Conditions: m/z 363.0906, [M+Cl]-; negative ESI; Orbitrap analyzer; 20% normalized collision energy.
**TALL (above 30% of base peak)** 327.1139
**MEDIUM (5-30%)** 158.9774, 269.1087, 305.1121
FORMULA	C18H17FN2O3
SMILES	CN1C(=O)CCc2cc(NC(=O)COc3ccc(F)cc3)ccc21
NAME	2-(4-fluorophenoxy)-N-(1-methyl-2-oxo-1,2,3,4-tetrahydroquinolin-6-yl)acetamide
